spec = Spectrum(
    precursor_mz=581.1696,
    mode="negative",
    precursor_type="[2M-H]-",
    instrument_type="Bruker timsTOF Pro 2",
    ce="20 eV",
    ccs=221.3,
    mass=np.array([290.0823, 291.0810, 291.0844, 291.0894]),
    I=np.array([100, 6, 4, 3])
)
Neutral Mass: 291.0889
Formula: C10H17N3O5S
Precursor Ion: C20H33N6O10S2-
Rdbe: 4
